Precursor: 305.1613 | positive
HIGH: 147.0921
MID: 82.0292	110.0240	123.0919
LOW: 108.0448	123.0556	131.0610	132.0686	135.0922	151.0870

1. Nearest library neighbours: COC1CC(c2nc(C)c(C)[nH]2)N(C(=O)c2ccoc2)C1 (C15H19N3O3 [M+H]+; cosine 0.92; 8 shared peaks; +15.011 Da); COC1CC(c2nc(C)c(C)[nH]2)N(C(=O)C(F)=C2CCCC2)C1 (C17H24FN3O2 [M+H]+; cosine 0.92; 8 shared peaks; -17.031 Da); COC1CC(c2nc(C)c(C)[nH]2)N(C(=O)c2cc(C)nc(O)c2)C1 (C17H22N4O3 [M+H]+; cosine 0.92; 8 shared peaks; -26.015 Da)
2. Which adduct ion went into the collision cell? [M+H]+
3. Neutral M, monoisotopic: 304.1535
4. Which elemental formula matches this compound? C15H20N4O3
5. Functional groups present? amide; methoxy; pyrrolidine; imidazole
6. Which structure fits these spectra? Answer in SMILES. COC1CC(c2nc(C)c(C)[nH]2)N(C(=O)c2ocnc2C)C1
7. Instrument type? Bruker timsTOF Pro 2
8. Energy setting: 40 eV
9. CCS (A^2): 174.7
